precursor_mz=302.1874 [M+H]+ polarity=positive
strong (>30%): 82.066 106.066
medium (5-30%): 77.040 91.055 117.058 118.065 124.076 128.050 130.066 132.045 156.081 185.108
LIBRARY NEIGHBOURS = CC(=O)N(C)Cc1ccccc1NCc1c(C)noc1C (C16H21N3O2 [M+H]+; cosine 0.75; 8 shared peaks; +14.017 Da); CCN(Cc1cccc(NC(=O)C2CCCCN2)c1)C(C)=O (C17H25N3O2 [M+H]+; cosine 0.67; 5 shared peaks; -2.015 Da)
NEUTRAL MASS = 301.1790
CANDIDATE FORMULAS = C17H23N3O2 (+3.6 ppm), C11H25F2N3O4 (-3.9 ppm), C12H23F4N3O (+8.0 ppm); 17 CHNOPSFCl formulas within 10 ppm
FORMULA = C17H23N3O2
FRAGMENTS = 185.108 C12H13N2+; 124.076 C7H10NO+; 106.066 C7H8N+; 91.055 C7H7+; 82.066 C5H8N+
DIAGNOSTIC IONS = 91.055 = benzyl/tropylium; 77.040 = phenyl
SMILES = c1cccc(CNCC)c1NC(=O)C(C)c1c(C)noc1C
INSTRUMENT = Bruker timsTOF Pro 2
COLLISION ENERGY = 60 eV
